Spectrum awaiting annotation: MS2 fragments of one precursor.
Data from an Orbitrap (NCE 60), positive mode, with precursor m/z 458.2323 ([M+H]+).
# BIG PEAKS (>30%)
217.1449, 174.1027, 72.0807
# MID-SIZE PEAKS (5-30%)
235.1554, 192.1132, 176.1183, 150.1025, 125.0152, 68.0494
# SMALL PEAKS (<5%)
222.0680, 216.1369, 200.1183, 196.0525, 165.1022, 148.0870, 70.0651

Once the [M+H]+ adduct is accounted for, M = 458.2323 - 1.0073 = 457.2250 Da.
formula_candidates=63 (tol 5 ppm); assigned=C24H32ClN5O2; error=+1.2 ppm; rdbe=11
Interpretation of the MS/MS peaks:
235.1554 C12H19N4O+, loss of C12H14ClNO
217.1449 C12H17N4+, loss of C12H16ClNO2
192.1132 C10H14N3O+, loss of C14H19ClN2O
176.1183 C10H14N3+, loss of C14H19ClN2O2
174.1027 C10H12N3+, loss of C14H21ClN2O2
150.1025 C8H12N3+, loss of C16H21ClN2O2
125.0152 C7H6Cl+, loss of C17H27N5O2; chlorobenzyl
72.0807 C4H10N+, loss of C20H23ClN4O2
68.0494 C4H6N+, loss of C20H27ClN4O2
For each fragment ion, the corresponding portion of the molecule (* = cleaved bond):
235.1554 *N1CCN(c2ncnc3c2C(C)CC3O)CC1
217.1449 *C1CC(C)c2c1ncnc2N1CCN(*)CC1
125.0152 *C(*)c1ccc(Cl)cc1
72.0807 *CNC(C)C
The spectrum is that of Ipatasertib, C24H32ClN5O2, SMILES CC(C)NCC(C(=O)N1CCN(c2ncnc3c2C(C)CC3O)CC1)c1ccc(Cl)cc1.
